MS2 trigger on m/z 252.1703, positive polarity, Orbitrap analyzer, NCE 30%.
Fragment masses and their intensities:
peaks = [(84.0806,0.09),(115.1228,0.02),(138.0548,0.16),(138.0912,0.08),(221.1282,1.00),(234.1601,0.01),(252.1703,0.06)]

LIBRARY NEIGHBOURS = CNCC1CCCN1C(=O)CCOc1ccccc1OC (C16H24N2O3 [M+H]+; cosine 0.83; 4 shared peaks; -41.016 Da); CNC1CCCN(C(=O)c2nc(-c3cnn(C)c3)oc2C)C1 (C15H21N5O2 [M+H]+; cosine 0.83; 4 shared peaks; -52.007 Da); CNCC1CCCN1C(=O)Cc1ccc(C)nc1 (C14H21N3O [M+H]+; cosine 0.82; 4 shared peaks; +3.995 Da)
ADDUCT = [M+H]+
NEUTRAL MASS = 251.1634
FORMULA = C13H21N3O2
NEUTRAL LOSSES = CH5N (methylamine) to 221.1282
SMILES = CNCC1CCCN1C(=O)CCc1cc(C)on1
